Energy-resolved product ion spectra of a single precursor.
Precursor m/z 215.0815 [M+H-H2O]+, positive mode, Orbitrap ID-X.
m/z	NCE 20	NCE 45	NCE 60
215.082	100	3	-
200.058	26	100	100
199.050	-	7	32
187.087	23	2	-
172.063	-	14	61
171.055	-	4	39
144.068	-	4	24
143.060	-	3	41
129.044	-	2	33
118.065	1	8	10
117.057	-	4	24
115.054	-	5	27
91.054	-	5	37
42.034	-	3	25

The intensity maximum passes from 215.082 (C12H11N2O2+) at low energy to 200.058 (C11H8N2O2+) at high energy.
{"formula": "C12H12N2O3", "smiles": "COc1ccccc1-c1nn(C)cc1C(=O)O"}
